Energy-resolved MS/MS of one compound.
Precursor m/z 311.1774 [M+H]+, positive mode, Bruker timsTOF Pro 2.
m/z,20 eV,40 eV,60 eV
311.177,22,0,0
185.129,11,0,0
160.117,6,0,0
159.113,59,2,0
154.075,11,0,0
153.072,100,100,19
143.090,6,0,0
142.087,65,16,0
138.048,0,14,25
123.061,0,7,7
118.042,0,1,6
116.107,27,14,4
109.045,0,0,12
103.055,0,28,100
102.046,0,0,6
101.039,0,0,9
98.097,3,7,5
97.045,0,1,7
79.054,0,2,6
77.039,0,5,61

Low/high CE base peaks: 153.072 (C9H10FO+) / 103.055 (C8H7+).
For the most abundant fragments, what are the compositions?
185.129 C9H17N2O2+, 159.113 C7H15N2O2+, 153.072 C9H10FO+, 142.087 C7H12NO2+, 138.048 C8H7FO+, 116.107 C6H14NO+, 109.045 C7H6F+, 103.055 C8H7+
Deduce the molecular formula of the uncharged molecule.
C16H23FN2O3
Structure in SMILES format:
C1CN(C(=O)NC(C)c2c(F)cccc2OC)CCC1CO
